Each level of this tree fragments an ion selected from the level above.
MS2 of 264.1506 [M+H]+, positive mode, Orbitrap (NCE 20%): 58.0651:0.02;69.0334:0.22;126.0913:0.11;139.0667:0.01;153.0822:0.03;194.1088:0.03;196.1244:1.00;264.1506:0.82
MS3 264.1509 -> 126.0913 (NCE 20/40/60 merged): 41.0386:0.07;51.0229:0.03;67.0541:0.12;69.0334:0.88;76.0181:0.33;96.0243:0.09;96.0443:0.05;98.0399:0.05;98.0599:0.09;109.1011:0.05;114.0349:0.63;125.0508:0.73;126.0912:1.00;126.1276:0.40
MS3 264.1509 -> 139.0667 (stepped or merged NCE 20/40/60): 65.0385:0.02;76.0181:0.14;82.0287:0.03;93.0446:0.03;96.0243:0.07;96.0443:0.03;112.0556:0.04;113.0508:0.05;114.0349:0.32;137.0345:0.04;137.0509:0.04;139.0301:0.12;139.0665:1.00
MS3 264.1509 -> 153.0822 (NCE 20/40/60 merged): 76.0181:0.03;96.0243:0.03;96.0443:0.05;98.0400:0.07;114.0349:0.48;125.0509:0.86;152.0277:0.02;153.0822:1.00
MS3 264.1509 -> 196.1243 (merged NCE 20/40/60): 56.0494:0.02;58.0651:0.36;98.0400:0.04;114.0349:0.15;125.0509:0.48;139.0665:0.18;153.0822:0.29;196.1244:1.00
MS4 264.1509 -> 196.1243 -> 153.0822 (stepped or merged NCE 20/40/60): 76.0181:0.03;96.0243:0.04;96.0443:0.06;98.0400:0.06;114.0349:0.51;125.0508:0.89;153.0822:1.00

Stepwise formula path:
C14H19FN3O+ -(C7H7FN2)-> C7H12NO+
C14H19FN3O+ -(C7H11NO)-> C7H8FN2+
C14H19FN3O+ -(C6H9NO)-> C8H10FN2+
C14H19FN3O+ -(C4H4O)-> C10H15FN3+ -(C2H5N)-> C8H10FN2+
Q: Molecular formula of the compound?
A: C14H18FN3O
Q: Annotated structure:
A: O=C(C1CC1)N1CCCN(c2cccc(F)n2)CC1
